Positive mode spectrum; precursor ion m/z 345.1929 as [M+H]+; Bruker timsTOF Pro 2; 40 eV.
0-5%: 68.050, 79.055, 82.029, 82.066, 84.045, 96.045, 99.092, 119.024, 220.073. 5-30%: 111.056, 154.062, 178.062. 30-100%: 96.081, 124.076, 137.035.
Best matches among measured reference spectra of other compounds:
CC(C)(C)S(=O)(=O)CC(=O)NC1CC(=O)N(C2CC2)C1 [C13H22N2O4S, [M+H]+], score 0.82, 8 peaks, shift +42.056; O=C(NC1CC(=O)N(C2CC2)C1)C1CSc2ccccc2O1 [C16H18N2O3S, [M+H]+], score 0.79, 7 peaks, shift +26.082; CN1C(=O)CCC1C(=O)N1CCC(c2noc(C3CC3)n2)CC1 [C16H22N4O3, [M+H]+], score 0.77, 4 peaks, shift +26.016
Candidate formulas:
C17H32Cl2F2 (+2.1 ppm), C18H24N4O3 (+2.3 ppm), C12H26F2N4O5 (-4.4 ppm); 41 CHNOPSFCl formulas within 10 ppm
Which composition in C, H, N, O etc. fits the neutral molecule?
C18H24N4O3
Main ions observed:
178.062 C8H8N3O2+, 154.062 C6H8N3O2+, 137.035 C6H5N2O2+, 124.076 C7H10NO+, 111.056 C5H7N2O+, 96.081 C6H10N+, 82.066 C5H8N+, 68.050 C4H6N+
Structure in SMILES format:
O=C(Nc1ccc(OC2CCCC2)nc1)NC1CC(=O)N(C2CC2)C1
